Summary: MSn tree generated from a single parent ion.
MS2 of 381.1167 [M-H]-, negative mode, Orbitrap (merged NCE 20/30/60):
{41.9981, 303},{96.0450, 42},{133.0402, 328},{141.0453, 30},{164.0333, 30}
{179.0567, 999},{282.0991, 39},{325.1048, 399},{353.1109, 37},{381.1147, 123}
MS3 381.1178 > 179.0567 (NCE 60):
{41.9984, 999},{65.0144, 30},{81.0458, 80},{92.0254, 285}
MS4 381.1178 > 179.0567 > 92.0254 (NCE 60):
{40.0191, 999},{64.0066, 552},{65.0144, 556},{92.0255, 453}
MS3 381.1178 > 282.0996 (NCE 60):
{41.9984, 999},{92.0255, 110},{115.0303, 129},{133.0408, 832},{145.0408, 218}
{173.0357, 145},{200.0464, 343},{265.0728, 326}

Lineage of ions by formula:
C15H13N10O3- -(C8H6N6O)-> C7H7N4O2- -(C3H5NO2)-> C4H2N3-
C15H13N10O3- -(CHN5O)-> C14H12N5O2-
1. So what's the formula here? C15H14N10O3
2. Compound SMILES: Cn1ccnc1C1(CNC(=O)c2ccc(-c3nn[nH]n3)cn2)NC(=O)NC1=O
